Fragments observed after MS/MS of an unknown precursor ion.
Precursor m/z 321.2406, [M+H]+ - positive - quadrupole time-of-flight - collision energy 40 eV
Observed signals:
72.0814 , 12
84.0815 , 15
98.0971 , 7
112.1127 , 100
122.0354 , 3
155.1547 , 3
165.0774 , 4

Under [M+H]+, neutral M equals 321.2406 - 1.0073 = 320.2333 Da.
Of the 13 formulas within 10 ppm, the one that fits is C16H28N6O (+2.7 ppm, RDBE 6).
Main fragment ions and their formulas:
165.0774 C7H9N4O+, loss of C9H20N2
122.0354 C5H4N3O+, loss of C11H25N3
112.1127 C7H14N+, loss of C9H15N5O
98.0971 C6H12N+, loss of C10H17N5O
84.0815 C5H10N+, loss of C11H19N5O
72.0814 C4H10N+, loss of C12H19N5O
Record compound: 4-amino-N-[2-(dimethylamino)ethyl]-N-[(1-ethylpyrrolidin-2-yl)methyl]pyrimidine-5-carboxamide [C16H28N6O] CCN1CCCC1CN(CCN(C)C)C(=O)c1cncnc1N
A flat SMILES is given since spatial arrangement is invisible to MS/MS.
